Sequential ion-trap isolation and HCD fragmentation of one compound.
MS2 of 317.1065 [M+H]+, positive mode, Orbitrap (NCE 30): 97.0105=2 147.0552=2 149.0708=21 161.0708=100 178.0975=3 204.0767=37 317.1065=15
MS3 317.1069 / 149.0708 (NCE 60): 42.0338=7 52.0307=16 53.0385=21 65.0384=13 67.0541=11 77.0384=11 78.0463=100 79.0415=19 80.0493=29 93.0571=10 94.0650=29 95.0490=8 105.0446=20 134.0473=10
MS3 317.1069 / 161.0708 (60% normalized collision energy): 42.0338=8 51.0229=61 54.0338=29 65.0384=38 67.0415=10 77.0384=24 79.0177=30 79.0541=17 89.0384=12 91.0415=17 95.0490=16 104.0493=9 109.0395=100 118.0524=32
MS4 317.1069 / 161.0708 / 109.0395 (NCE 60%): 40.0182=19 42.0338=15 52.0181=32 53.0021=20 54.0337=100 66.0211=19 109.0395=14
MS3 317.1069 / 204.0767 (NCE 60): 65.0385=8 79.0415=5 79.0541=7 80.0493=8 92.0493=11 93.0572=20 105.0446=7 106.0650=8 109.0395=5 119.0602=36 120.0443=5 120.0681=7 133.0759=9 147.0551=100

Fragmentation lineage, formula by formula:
C15H17N4O2S+, minus C7H8N2OS gives C8H9N2O+
C15H17N4O2S+, minus C6H8N2OS gives C9H9N2O+, minus C4H4 gives C5H5N2O+
C15H17N4O2S+, minus C5H7NS gives C10H10N3O2+
1. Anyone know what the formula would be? C15H16N4O2S
2. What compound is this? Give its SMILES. Cn1nccc1-c1ccc(CNC(=O)NCc2cccs2)o1
